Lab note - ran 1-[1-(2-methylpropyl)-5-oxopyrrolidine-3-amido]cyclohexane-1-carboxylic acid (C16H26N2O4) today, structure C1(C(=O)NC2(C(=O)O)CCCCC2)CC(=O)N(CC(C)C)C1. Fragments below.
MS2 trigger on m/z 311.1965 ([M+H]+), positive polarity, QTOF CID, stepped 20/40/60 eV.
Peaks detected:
5-30%: 81.070 [C6H9+], 144.103 [C7H14NO2+], 226.108 [C11H16NO4+]
30-100%: 265.191 [C15H25N2O2+], 98.097 [C6H12N+], 311.197 [C16H27N2O4+], 86.097 [C5H12N+], 84.045 [C4H6NO+]
